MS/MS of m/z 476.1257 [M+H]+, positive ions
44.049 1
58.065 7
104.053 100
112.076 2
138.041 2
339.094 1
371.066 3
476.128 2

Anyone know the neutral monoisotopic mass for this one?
475.1189
State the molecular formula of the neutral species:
C20H30ClN3O2S3
Exercise: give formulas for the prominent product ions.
104.053 C4H10NS+, 58.065 C3H8N+
Elucidated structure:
CN(C)CCSSCCNC(=O)C1CCN(C(=O)CSc2ccc(Cl)cc2)CC1
Substance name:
6H05
Which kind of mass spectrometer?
Orbitrap ID-X
Which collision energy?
NCE 30%
